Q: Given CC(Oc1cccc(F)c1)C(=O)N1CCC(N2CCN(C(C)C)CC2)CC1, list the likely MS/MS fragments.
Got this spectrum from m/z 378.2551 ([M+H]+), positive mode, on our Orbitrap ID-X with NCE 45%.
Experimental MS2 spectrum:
{"peak_mz": [56.0493, 72.0806, 82.0649, 83.0727, 84.0805, 86.0962, 87.0914, 98.0962, 110.0962, 129.1385, 131.0853, 139.0552, 139.0991, 141.1385, 167.1542, 378.2555],
 "y": [15, 8, 10, 12, 100, 7, 22, 8, 10, 26, 45, 85, 7, 11, 6, 10],
 "annotation": ["C3H6N+", "C4H10N+", "C5H8N+", "C5H9N+", "C5H10N+", "C5H12N+", "C4H11N2+", "C6H12N+", "C7H12N+", "C7H17N2+", "", "C8H8FO+", "C8H13NO+", "C8H17N2+", "C10H19N2+", "C21H33FN3O2+"]}
